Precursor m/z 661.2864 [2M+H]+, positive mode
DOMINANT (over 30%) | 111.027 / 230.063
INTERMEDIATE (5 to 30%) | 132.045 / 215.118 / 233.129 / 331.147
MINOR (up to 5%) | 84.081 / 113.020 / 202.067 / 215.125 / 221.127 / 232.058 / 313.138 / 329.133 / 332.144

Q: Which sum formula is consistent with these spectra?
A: C18H22N2O2S
Q: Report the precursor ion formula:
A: C36H45N4O4S2+
Q: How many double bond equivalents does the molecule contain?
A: 9
Q: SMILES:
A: Cc1ccc(CNc2cccc(C(=O)N3CCCC(O)C3)c2)s1
Q: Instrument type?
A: Bruker timsTOF Pro 2
Q: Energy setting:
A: 60 eV
Q: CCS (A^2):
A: 249.2
